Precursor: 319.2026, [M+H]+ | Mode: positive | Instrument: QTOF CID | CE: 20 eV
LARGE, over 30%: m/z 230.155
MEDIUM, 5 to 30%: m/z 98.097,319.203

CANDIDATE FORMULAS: C16H31O4P (-2.1 ppm), C17H31ClO3 (-2.7 ppm), C18H26N2O3 (+3.1 ppm), C13H27ClN6O (+5.8 ppm), C13H24F2N6O (-8.3 ppm); 18 CHNOPSFCl formulas within 10 ppm
FORMULA: C18H26N2O3
FRAGMENTS: 230.155 C15H20NO+; 98.097 C6H12N+
SMILES: C1CC(N(C)CC(=O)O)CCN(C(=O)Cc2ccc(C)cc2)C1
